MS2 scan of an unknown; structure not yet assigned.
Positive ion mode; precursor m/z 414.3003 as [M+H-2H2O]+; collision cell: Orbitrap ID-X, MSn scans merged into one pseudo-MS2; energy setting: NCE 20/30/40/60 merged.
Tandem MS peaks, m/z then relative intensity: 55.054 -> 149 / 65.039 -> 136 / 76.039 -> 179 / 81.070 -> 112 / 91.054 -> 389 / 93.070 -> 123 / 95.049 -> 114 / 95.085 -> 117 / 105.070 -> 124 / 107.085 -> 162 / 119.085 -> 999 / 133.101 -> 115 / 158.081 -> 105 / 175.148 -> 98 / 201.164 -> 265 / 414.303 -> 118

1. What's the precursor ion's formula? C26H40NO3+
2. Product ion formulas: 201.164 C15H21+, 119.085 C9H11+, 107.085 C8H11+, 91.054 C7H7+, 76.039 C2H6NO2+
3. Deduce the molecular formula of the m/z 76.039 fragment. C2H6NO2+
4. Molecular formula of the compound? C26H43NO5
5. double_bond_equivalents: 6
6. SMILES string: CC(CCC(=O)NCC(=O)O)C1CCC2C3C(O)CC4CC(O)CCC4(C)C3CCC12C
7. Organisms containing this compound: Homo sapiens
